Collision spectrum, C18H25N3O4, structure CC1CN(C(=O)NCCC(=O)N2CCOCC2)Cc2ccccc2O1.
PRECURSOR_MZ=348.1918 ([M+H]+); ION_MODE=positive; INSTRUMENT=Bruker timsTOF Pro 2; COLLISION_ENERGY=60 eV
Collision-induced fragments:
107.0497 100 C7H7O+
88.0763 49 C4H10NO+
77.0393 27 C6H5+
114.0552 19 C5H8NO2+
79.0550 17 C6H7+
142.0867 16 C7H12NO2+
119.0860 12 C9H11+
70.0294 12 C3H4NO+
147.0807 11 C10H11O+
91.0549 11 C7H7+
70.0656 5 C4H8N+
98.0242 5 C4H4NO2+
114.0920 3 C6H12NO+
190.0867 3 C11H12NO2+
84.0451 2 C4H6NO+
117.0706 2 C9H9+
